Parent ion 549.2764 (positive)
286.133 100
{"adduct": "[2M+Na]+", "formula": "C14H18FN3O", "fragments": "286.133 C14H18FN3NaO+", "instrument": "Bruker timsTOF Pro 2", "collision_energy": "20 eV", "ccs": "242.1"}
